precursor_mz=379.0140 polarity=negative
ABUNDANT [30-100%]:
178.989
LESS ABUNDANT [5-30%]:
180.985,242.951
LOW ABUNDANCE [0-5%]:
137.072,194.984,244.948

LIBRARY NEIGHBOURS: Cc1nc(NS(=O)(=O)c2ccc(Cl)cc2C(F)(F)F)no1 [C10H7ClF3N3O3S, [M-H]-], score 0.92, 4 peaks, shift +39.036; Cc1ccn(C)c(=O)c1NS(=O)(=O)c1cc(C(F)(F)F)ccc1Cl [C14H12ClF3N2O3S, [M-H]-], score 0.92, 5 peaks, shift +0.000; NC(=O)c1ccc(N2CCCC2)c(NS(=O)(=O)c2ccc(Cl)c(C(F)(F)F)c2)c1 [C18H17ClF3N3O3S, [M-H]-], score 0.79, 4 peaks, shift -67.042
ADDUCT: [M-H]-
NEUTRAL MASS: 380.0209
CANDIDATE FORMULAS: C11H7F3N4O8 (-0.8 ppm), C14H12ClF3N2O3S (+0.9 ppm), C19H10Cl2N4O (-5.0 ppm), C12H9ClF4N6S (-5.6 ppm), C9H19Cl2N4O4PS (-7.6 ppm); 210 CHNOPSFCl formulas within 10 ppm
FORMULA: C14H12ClF3N2O3S
FRAGMENTS: 242.951 C7H3ClF3O2S-; 178.989 C7H3ClF3-
SMILES: Cc1ccn(C)c(=O)c1NS(=O)(=O)c1cc(Cl)cc(C(F)(F)F)c1
NAME: 3-chloro-N-(1,4-dimethyl-2-oxo-1,2-dihydropyridin-3-yl)-5-(trifluoromethyl)benzene-1-sulfonamide
INSTRUMENT: Bruker timsTOF Pro 2
COLLISION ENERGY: 40 eV
CCS: 176.3
